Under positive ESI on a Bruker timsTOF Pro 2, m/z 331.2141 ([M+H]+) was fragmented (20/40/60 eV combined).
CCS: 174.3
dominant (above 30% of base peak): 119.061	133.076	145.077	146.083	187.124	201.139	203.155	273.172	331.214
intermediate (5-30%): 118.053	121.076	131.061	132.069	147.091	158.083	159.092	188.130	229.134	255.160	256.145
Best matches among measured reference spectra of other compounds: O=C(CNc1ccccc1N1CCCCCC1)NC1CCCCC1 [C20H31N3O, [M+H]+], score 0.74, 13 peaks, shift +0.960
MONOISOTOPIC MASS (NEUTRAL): 330.2056
Which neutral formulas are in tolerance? C13H29F3N4S (+1.0 ppm), C16H31N2O3P (-1.2 ppm), C18H26N4O2 (+3.8 ppm), C13H24F2N8 (-7.2 ppm); 19 CHNOPSFCl formulas within 10 ppm
Give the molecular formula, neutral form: C18H26N4O2
Fragment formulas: 273.172 C15H21N4O+, 203.155 C13H19N2+, 201.139 C13H17N2+, 145.077 C9H9N2+, 119.061 C7H7N2+
From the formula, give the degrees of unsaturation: 8
Substructure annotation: methoxy; aniline nitrogen; benzene ring
Assigned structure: O(C)C(C)c1noc(CNc2ccccc2N2CCCCCC2)n1
